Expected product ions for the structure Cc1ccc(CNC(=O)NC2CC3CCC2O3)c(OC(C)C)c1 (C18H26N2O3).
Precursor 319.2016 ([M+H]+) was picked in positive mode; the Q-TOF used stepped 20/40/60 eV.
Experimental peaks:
77.0390 10
91.0547 10
93.0702 7
105.0705 2
114.0918 9
121.0652 100
163.1128 67
319.2024 3
